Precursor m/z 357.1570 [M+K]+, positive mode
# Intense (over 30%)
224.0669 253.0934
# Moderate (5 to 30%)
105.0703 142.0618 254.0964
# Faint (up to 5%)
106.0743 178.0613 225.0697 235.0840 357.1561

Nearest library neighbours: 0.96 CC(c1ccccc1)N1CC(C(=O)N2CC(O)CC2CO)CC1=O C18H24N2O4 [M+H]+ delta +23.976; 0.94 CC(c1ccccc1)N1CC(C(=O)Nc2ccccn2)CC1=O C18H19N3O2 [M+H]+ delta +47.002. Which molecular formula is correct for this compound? C18H26N2O3. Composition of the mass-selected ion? C18H26KN2O3+. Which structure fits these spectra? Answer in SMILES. CC(NC(=O)c1ccccc1)C(=O)NCC1(O)CCCCCC1. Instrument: Bruker timsTOF Pro 2. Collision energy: 20 eV. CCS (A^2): 182.0.
